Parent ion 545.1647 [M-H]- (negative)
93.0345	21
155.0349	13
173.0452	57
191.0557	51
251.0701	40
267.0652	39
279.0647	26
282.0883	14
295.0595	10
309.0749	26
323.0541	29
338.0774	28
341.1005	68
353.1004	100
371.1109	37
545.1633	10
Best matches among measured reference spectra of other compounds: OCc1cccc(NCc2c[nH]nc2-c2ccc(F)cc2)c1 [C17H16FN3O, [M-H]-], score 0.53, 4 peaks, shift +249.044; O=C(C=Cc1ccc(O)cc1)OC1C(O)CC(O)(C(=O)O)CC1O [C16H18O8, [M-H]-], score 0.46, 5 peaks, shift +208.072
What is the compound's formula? C27H30O12
Informative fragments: 191.0557 = quinate
Which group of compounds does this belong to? 2-arylbenzofuran flavonoids
Resolved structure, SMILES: COc1cc(C2Oc3c(OC)cc(C=CC(=O)OC4CC(O)(C(=O)O)CC(O)C4O)cc3C2CO)ccc1O
Instrument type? Orbitrap ID-X, MSn scans merged into one pseudo-MS2
Energy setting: stepped or merged NCE 20/30/40/60
